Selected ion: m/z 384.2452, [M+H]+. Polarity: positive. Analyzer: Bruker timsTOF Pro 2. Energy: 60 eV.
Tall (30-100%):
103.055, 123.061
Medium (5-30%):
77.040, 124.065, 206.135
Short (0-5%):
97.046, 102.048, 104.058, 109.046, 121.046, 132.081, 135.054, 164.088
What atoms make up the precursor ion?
C23H31FN3O+
Fragment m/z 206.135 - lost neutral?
C10H14N2O
Suggest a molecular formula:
C23H30FN3O
Moieties:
amide, tertiary amine, aniline nitrogen, benzene ring, piperidine, aryl fluoride
Library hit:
2-[4-({1-[2-(4-fluorophenyl)ethyl]piperidin-4-yl}amino)phenyl]-N,N-dimethylacetamide
Putative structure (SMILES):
CN(C)C(=O)Cc1ccc(NC2CCN(CCc3ccc(F)cc3)CC2)cc1
